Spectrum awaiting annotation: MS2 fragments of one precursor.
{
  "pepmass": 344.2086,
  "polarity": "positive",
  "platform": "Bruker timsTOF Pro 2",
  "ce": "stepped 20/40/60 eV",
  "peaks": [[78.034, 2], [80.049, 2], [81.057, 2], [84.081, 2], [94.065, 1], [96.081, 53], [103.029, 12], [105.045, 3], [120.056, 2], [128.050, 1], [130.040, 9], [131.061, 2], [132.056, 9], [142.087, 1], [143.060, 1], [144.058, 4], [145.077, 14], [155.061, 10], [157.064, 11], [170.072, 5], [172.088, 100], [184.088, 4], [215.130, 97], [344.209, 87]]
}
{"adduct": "[M+H]+", "formula": "C18H25N5O2", "name": "2-[({1-[3-(morpholin-4-yl)-3-oxopropyl]pyrrolidin-3-yl}methyl)amino]pyridine-3-carbonitrile", "smiles": "N#Cc1cccnc1NCC1CCN(CCC(=O)N2CCOCC2)C1"}
